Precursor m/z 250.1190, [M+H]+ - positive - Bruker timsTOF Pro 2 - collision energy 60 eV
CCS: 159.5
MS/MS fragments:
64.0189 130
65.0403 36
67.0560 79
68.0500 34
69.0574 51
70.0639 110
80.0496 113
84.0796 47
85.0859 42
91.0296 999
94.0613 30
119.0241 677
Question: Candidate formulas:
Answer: C12H15N3O3 (+1.5 ppm), C7H16ClN7O (+5.0 ppm), C10H20NO4P (-5.1 ppm), C12H15F4N (-9.4 ppm); 10 CHNOPSFCl formulas within 10 ppm
Question: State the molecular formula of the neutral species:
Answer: C12H15N3O3
Question: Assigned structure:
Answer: CC1CN(C(=O)c2cc(C#N)c[nH]2)CC(CO)O1
